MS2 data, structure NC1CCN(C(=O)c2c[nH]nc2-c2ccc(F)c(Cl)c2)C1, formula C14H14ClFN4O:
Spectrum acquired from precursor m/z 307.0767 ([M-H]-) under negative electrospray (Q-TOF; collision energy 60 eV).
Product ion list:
132.0370/0.04; 159.0364/0.08 (C9H4FN2-); 165.9988/1.00; 174.0228/0.04; 186.0463/0.48 (C10H5FN3-)
194.0053/0.09 (C9H4ClFN2-); 200.0390/0.04; 201.0352/0.41; 202.0412/0.22; 214.0428/0.49
220.0081/0.04 (C10H4ClFN3-); 220.9928/0.05 (C10H3ClFN2O-)
CCS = 169.0
